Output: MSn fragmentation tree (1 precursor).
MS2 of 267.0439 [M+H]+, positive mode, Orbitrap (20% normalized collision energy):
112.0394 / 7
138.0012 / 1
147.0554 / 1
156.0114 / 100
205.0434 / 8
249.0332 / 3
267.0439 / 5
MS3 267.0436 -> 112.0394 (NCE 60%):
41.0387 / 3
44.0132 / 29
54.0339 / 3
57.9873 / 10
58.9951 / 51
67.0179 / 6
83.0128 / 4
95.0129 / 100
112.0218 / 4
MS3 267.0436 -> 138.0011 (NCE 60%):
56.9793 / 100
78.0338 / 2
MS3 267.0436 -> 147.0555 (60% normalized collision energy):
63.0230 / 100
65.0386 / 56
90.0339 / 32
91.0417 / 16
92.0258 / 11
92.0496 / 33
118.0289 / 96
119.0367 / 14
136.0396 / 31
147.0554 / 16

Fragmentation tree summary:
C11H11N2O4S+ -(C6H5NO2S)-> C5H6NO2+
C11H11N2O4S+ -(C5H7NO3)-> C6H4NOS+
State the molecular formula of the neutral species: C11H10N2O4S
Structure, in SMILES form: O=C(O)c1csc(CCNC(=O)c2ccco2)n1
What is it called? 2-{2-[(furan-2-yl)formamido]ethyl}-1,3-thiazole-4-carboxylic acid
